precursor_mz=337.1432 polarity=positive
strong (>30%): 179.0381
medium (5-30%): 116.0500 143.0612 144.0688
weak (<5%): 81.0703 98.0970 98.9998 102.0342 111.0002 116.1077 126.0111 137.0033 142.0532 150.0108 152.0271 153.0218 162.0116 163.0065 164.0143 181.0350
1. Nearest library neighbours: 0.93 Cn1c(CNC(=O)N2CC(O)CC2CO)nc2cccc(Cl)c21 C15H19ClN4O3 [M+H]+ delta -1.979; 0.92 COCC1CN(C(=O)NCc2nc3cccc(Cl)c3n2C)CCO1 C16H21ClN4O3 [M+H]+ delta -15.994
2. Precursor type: [M+H]+
3. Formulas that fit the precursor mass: C16H21ClN4O2 (+1.8 ppm), C19H25FS2 (-6.7 ppm), C15H22F2O6 (-7.5 ppm), C17H24N2OS2 (+8.7 ppm), C12H17ClN10 (+9.8 ppm); 63 CHNOPSFCl formulas within 10 ppm
4. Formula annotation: C16H21ClN4O2
5. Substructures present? alcohol; urea; benzene ring; piperidine; imidazole; aryl chloride
6. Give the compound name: N-[(7-chloro-1-methyl-1H-1,3-benzodiazol-2-yl)methyl]-3-(hydroxymethyl)piperidine-1-carboxamide
7. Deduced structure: Cn1c(CNC(=O)N2CCCC(CO)C2)nc2cccc(Cl)c21
8. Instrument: Bruker timsTOF Pro 2
9. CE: 60 eV
10. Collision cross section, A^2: 178.2
